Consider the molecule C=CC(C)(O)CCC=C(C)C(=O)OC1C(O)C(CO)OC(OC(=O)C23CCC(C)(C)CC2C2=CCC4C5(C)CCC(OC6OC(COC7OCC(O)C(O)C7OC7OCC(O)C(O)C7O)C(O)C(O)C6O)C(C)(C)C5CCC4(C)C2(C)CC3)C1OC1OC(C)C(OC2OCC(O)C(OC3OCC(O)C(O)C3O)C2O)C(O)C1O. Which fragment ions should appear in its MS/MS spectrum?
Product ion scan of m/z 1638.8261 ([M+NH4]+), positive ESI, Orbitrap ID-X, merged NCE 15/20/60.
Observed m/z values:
s >30%: 93.0695 149.0960 [C10H13O+] 167.1065 [C10H15O2+] 311.1497 443.1881.
